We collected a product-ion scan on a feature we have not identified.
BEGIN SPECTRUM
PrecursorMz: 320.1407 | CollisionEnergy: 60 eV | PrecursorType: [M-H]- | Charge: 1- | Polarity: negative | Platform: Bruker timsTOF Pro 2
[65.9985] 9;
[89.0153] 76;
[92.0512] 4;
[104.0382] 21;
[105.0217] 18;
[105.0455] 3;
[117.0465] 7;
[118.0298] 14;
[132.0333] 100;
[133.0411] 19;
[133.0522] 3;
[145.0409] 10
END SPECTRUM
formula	C19H19N3O2
smiles	Cc1ccn(CC(=O)NCC2(c3ccccc3)CC2)c(=O)c1C#N
